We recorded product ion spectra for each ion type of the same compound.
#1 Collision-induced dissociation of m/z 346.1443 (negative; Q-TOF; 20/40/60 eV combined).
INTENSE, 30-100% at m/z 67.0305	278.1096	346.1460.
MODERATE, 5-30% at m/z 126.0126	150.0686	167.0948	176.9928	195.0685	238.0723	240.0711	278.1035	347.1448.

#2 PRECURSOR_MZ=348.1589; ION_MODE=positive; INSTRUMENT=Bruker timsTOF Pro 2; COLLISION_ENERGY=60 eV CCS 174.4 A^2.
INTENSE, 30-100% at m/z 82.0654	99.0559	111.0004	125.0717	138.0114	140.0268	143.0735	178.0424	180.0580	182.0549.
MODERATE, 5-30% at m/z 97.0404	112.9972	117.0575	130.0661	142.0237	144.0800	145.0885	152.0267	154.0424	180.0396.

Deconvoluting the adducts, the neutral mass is 347.1516 from 346.1443 as [M-H]-; 347.1516 from 348.1589 as [M+H]+.
FORMULA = C17H22ClN5O
FRAGMENTS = from the [M+H]+ precursor, 180.0580 C10H11ClN+; 178.0424 C10H9ClN+; 138.0114 C7H5ClN+; 125.0717 C6H9N2O+; 111.0004 C6H4Cl+
SMILES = O=C(NCCCn1ccnc1)NC1CCN(c2cccc(Cl)c2)C1
